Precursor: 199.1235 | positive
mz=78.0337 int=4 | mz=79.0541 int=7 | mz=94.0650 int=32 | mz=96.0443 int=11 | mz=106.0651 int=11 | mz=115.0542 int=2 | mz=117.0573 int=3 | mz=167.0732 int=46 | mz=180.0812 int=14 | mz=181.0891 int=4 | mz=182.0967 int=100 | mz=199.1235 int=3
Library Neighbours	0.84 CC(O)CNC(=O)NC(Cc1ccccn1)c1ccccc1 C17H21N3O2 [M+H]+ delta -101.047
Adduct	[M+H]+
Formula	C13H14N2
Precursor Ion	C13H15N2+
Class	Organic nitrogen compounds > Organonitrogen compounds > Amines
Smiles	NC(Cc1ccccn1)c1ccccc1
Name	Lanicemine
Instrument	Orbitrap ID-X
Collision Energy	stepped or merged NCE 15/20/60
